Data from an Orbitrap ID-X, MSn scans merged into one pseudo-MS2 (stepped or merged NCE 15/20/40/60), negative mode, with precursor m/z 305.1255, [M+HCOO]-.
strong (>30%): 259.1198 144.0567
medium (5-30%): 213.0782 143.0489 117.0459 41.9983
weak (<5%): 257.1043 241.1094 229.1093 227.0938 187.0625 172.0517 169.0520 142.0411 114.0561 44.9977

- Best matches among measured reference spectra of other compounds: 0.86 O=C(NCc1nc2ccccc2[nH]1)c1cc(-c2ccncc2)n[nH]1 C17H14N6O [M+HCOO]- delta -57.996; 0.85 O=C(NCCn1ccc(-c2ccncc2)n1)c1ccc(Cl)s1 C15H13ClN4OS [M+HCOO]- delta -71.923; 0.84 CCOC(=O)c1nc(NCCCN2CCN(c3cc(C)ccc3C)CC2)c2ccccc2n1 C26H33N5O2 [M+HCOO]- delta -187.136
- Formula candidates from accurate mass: C13H16N4O2 (-0.1 ppm), C13H24OS2 (+1.7 ppm), C10H20ClF3N2 (+2.3 ppm), C8H16F4N4O (+4.9 ppm); 7 CHNOPSFCl formulas within 5 ppm
- Formula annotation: C13H16N4O2
- Structure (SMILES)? CCC(CO)NC(=O)c1ccc2c(N)ncnc2c1
